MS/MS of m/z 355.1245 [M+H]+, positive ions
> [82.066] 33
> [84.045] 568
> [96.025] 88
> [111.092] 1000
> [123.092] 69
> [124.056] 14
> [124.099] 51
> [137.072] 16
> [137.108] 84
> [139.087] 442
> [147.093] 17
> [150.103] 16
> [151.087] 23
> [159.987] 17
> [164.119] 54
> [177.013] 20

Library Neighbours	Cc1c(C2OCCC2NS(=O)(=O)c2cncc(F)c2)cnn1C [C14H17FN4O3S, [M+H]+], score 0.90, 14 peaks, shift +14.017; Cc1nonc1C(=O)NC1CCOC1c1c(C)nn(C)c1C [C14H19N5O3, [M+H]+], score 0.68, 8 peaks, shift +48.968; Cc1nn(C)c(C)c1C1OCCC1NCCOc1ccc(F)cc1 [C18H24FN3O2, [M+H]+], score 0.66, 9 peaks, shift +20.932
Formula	C15H19FN4O3S
Fragments	124.099 C7H12N2+, 123.092 C7H11N2+, 111.092 C6H11N2+, 96.025 C5H3FN+, 84.045 C4H6NO+
Groups	sulfonamide; pyridine; pyrazole; aryl fluoride
Smiles	Cc1nn(C)c(C)c1C1OCCC1NS(=O)(=O)c1cncc(F)c1
Name	5-fluoro-N-[(2R,3S)-2-(1,3,5-trimethyl-1H-pyrazol-4-yl)oxolan-3-yl]pyridine-3-sulfonamide
Instrument	Bruker timsTOF Pro 2
Collision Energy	40 eV
Ccs	178.8
